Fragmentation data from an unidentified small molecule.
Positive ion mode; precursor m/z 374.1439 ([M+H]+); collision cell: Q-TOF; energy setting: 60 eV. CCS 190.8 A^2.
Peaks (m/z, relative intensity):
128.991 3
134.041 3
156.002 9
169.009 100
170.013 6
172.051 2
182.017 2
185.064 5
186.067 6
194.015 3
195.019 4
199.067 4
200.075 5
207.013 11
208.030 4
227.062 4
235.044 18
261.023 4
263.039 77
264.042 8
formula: C20H21ClFN3O
smiles: N1(C(=O)c2nn(-c3ccc(Cl)cc3F)c3c2CCC3)CCCC1C1CC1
name: 1-[1-(4-chloro-2-fluorophenyl)-1H,4H,5H,6H-cyclopenta[c]pyrazole-3-carbonyl]-2-cyclopropylpyrrolidine
